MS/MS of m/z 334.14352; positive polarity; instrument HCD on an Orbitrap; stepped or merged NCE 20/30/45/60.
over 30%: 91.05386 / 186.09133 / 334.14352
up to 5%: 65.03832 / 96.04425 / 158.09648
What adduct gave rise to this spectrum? [M+H]+. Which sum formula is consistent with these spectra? C21H19NO3. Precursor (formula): C21H20NO3+. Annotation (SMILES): O=C1C=CC2C(c3cccc4c3OCO4)CC1N2Cc1ccccc1. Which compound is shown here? 6-(1,3-benzodioxol-4-yl)-8-benzyl-8-azabicyclo[3.2.1]oct-3-en-2-one.
